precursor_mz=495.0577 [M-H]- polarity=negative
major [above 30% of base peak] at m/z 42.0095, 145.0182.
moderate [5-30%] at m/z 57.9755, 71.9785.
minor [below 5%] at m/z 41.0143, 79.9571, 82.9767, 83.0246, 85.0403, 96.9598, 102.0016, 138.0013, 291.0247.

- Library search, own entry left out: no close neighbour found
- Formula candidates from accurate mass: C15H18F2N6O7S2 (+0.7 ppm), C17H28Cl2FO7PS (-0.9 ppm), C15H13ClF4N8O5 (+3.3 ppm), C15H13FN10O7S (-4.8 ppm); 294 CHNOPSFCl formulas within 5 ppm
- Elemental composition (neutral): C15H18F2N6O7S2
- Top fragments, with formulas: 102.0016 C3H4NOS-; 82.9767 CHF2S-; 57.9755 CNS-
- Which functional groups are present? carboxylic acid, amide, lactam, alcohol, methoxy, thioether
- Predicted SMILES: COC1(NC(=O)CSC(F)F)C(=O)N2C(C(=O)O)=C(CSc3nnnn3CCO)COC21
- Any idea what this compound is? Flomoxef
- Instrument: Orbitrap ID-X, MSn scans merged into one pseudo-MS2
- Which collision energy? NCE 15/20/40/60 merged
